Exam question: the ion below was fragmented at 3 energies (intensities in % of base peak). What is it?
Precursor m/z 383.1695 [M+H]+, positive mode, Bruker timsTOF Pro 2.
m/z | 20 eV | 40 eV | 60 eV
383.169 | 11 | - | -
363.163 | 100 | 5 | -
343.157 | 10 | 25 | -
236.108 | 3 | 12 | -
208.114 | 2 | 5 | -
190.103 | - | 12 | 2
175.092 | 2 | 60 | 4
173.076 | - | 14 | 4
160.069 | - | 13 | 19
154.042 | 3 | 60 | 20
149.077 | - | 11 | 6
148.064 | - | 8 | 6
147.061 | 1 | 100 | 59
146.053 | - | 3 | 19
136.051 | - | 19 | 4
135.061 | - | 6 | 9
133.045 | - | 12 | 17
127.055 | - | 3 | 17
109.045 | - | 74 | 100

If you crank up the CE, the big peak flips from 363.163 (C18H21F2N4O2+) to 109.045 (C7H6F+).
{"formula": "C18H21F3N4O2", "smiles": "Cn1ncc(NC(=O)N2CCC(CO)(Cc3ccc(F)cc3)C2)c1C(F)F"}
